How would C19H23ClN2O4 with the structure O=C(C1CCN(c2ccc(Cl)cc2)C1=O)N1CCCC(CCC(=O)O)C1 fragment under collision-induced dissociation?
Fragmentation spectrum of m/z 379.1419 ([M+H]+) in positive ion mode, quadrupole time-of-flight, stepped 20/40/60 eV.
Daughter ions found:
'379.143' '28' C19H24ClN2O4+; '361.132' '5' C19H22ClN2O3+; '222.033' '11' C11H9ClNO2+; '194.038' '16' C10H9ClNO+; '166.043' '4' C9H9ClN+; '158.118' '3' C8H16NO2+; '140.108' '100' C8H14NO+; '138.011' '6' C7H5ClN+; '131.074' '2' C9H9N+; '130.066' '4' C9H8N+; '96.082' '29' C6H10N+.
